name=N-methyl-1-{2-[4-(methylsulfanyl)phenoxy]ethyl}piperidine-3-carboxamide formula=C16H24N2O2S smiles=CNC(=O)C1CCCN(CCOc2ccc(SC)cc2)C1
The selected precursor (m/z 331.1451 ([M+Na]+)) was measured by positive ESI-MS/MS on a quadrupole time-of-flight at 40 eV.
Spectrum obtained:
DOMINANT [30-100%]: 84.0814 137.0697. INTERMEDIATE [5-30%]: 154.1218 249.1699 250.1764 256.1157. MINOR [0-5%]: 71.0586 83.0607 95.0258 135.0907 151.1116 154.0651 172.0827 173.0606 182.1144 182.1184.
CCS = 183.7
